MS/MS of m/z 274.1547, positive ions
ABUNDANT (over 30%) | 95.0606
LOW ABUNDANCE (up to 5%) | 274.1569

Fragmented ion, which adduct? [M+H]+
Proposed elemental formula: C15H19N3O2
Deduce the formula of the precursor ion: C15H20N3O2+
Which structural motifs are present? carboxylic acid, tertiary amine, benzene ring, pyrazole
Give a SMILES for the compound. Cc1ccccc1C(C(=O)O)N(C)Cc1cnn(C)c1
MS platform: Orbitrap ID-X
CE: 15% (normalized)
